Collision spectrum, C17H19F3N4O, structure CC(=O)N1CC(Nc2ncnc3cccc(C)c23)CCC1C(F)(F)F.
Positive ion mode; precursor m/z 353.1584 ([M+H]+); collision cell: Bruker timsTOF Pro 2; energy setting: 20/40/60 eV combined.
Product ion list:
0-5%	85.0449 124.0373 [C4H5F3N+] 132.0625 [C6H8F2N+] 311.1477 [C15H18F3N4+]
5-30%	143.0607 [C9H7N2+] 160.0875 194.0793 [C8H11F3NO+]
30-100%	152.0687 [C6H9F3N+] 353.1593 [C17H20F3N4O+]
